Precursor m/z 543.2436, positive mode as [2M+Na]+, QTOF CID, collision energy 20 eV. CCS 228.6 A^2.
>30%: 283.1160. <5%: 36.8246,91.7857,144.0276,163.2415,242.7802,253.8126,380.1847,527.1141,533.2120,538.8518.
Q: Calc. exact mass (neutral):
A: 260.1273
Q: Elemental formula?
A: C13H16N4O2
Q: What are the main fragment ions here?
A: 283.1160 C13H16N4NaO2+
Q: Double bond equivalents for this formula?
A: 8
